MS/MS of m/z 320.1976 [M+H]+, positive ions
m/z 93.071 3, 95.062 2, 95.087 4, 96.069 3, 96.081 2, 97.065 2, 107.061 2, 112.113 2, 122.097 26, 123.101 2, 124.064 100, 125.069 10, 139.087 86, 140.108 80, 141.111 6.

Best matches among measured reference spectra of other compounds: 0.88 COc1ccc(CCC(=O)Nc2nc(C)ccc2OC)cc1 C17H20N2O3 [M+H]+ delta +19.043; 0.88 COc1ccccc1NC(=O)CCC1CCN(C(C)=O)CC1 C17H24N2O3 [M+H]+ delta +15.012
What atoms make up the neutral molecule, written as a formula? C17H25N3O3
Identify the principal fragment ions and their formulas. 140.108 C8H14NO+; 139.087 C7H11N2O+; 124.064 C6H8N2O+
Calculate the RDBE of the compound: 7
Which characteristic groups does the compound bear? amide; methoxy; pyridine; piperidine
Q: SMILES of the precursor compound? COc1ncc(C)cc1NC(=O)CCC1CCN(C(C)=O)CC1
MS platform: Bruker timsTOF Pro 2
CE: 40 eV
Collision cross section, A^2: 170.7
